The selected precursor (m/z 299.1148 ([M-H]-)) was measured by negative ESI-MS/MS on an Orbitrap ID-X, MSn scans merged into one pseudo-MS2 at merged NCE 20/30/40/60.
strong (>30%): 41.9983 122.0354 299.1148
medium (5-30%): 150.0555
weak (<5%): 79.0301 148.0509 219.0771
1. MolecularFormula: C15H16N4O3
2. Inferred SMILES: COc1cccc(C(=O)NCCNC(=O)c2cnccn2)c1
3. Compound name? N-(2-{[(3-methoxyphenyl)carbonyl]amino}ethyl)pyrazine-2-carboxamide
